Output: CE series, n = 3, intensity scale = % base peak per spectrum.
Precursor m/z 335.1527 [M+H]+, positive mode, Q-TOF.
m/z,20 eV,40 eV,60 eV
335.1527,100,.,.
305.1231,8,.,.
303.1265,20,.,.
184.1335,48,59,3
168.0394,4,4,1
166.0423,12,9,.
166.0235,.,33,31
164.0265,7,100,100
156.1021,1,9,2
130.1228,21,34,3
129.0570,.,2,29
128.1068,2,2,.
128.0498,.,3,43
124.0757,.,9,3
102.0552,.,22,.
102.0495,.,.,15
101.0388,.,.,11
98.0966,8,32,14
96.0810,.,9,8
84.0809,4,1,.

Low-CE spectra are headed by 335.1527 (C18H24ClN2O2+); high-CE spectra are headed by 164.0265 (C9H7ClN+).
For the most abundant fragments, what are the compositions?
303.1265 C17H20ClN2O+, 184.1335 C10H18NO2+, 166.0423 C9H9ClN+, 164.0265 C9H7ClN+, 130.1228 C7H16NO+, 129.0570 C9H7N+, 128.0498 C9H6N+, 101.0388 C8H5+
Molecular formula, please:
C18H23ClN2O2
SMILES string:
O(C)CC1CCCN(C(=O)CCn2ccc3cc(Cl)ccc32)C1
